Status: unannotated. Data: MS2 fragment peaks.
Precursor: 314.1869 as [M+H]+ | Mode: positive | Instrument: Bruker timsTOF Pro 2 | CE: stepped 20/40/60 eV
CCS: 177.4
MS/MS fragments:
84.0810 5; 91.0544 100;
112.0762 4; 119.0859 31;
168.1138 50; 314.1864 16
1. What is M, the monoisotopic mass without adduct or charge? 313.1790
2. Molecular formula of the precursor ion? C18H24N3O2+
3. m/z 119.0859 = C9H11+
4. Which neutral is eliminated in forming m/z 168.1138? C10H10O
5. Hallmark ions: 91.0544 = benzyl/tropylium; 84.0810 = tetrahydropyridinium (piperidine type)
6. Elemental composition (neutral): C18H23N3O2
7. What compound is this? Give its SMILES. CCC(C(=O)N1CCC(c2nc(C)no2)CC1)c1ccccc1
